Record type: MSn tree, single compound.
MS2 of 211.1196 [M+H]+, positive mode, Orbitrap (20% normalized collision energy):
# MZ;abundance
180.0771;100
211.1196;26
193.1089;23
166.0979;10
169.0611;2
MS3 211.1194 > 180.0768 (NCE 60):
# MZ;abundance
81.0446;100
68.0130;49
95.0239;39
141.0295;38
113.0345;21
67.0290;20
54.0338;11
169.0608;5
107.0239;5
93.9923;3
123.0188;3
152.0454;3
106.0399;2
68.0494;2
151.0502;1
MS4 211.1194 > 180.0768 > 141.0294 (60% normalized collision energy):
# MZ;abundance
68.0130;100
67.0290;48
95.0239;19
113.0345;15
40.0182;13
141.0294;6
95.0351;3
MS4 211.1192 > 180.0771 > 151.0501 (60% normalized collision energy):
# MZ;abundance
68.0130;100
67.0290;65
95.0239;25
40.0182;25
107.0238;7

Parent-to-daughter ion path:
C9H15N4O2+ -(CH5N)-> C8H10N3O2+ -(CH3N)-> C7H7N2O2+
formula: C9H14N4O2
name: Etimizol
smiles: CCn1cnc(C(=O)NC)c1C(=O)NC
